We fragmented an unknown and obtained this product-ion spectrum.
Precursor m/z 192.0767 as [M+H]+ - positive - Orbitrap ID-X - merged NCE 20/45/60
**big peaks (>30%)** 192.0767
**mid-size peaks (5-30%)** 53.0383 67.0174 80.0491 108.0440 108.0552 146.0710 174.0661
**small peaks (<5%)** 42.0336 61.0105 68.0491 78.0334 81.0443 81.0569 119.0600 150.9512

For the [M+H]+ case the neutral comes to 192.0767 - 1.0073 = 191.0694 Da.
Within 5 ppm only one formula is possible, C9H9N3O2, with an error of -0.3 ppm and RDBE 7.
Candidate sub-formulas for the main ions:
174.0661 C9H8N3O+, loss of water (H2O)
146.0710 C8H8N3+, loss of formic acid (or H2O + CO) (CH2O2)
We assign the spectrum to 5,7-dimethylpyrazolo[1,5-a]pyrimidine-6-carboxylic acid, formula C9H9N3O2, SMILES Cc1nc2ccnn2c(C)c1C(=O)O.
